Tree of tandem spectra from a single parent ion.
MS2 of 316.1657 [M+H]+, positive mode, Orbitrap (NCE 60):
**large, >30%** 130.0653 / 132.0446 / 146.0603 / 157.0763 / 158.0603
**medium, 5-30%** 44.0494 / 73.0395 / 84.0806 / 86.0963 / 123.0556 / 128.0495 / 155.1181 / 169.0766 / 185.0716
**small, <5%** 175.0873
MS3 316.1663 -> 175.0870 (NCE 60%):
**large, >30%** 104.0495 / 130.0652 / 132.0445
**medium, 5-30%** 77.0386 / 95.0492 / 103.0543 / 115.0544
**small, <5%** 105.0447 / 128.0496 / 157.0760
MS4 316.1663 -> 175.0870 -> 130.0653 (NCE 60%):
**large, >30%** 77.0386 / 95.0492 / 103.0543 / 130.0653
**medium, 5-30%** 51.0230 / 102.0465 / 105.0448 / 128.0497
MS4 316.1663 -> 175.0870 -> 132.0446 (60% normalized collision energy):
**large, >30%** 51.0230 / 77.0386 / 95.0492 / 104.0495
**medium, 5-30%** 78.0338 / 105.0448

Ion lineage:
C17H22N3O3+ -(C7H11NO2)-> C10H11N2O+ -(CH3NO)-> C9H8N+
C17H22N3O3+ -(C7H11NO2)-> C10H11N2O+ -(C2H5N)-> C8H6NO+
What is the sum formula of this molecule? C17H21N3O3
Is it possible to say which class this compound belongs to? Organoheterocyclic compounds > Indoles and derivatives > Pyrroloindoles
Tentative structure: CC(C)CC1NC(=O)C2CC3(O)c4ccccc4NC3N2C1=O
